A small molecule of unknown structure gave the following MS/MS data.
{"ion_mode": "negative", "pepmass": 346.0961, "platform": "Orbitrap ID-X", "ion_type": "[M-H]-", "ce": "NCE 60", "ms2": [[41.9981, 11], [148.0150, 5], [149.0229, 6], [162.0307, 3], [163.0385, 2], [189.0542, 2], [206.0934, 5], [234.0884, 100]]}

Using [M-H]-, the arithmetic 346.0961 + 1.0073 gives 347.1034 Da for M.
Of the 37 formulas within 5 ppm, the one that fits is C17H18ClN3O3 (-0.8 ppm, RDBE 10).
My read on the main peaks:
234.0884 C11H12N3O3-, loss of C6H5Cl
206.0934 C10H12N3O2-, loss of C7H5ClO
149.0229 C6H3N3O2-, loss of C11H14ClO
148.0150 C6H2N3O2-, loss of C11H15ClO
41.9981 CNO-, loss of C16H17ClN2O2; cyanate
Substructures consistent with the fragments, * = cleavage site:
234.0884 *C1NC(=O)NC2=C1C(=O)N(CC1CCCO1)C2
149.0229 *C1NC(=O)NC2=C1C(=O)N(*)C2
148.0150 *C1NC(=O)NC2=C1C(=O)N(*)C2
Best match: c1(C2NC(=O)NC3=C2C(=O)N(CC2CCCO2)C3)ccccc1Cl [C17H18ClN3O3]
